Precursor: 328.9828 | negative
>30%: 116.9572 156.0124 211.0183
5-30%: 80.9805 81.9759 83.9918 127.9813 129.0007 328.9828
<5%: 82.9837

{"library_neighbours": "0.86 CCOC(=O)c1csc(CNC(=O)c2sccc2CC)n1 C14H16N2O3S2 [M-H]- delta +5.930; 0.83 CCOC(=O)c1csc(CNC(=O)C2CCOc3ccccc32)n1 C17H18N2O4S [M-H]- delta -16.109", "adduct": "[M-H]-", "formula": "C12H11ClN2O3S2", "fragments": "211.0183 C8H7N2O3S-; 156.0124 C6H6NO2S-; 127.9813 C4H2NO2S-; 116.9572 C4H2ClS-; 83.9918 C3H2NS-; 82.9837 C3HNS-; 81.9759 C3NS-; 80.9805 C4HS-", "rdbe": "8", "smiles": "Clc1ccc(C(=O)NCc2nc(C(=O)OCC)cs2)s1", "instrument": "Bruker timsTOF Pro 2", "collision_energy": "stepped 20/40/60 eV", "ccs": "177.9"}
